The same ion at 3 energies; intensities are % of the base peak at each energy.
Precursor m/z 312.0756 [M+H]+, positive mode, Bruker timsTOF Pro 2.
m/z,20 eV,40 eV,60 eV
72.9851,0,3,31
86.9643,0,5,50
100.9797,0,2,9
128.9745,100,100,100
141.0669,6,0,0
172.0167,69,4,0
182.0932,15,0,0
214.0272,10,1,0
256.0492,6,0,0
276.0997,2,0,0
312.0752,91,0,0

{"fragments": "214.0272 C9H9ClNO3+; 182.0932 C8H12N3O2+; 172.0167 C7H7ClNO2+; 128.9745 C5H2ClO2+; 72.9851 C3H2Cl+", "formula": "C13H14ClN3O4", "smiles": "CCc1nnc(C2CN(C(=O)c3ccoc3Cl)CCO2)o1", "name": "4-(2-chlorofuran-3-carbonyl)-2-(5-ethyl-1,3,4-oxadiazol-2-yl)morpholine"}
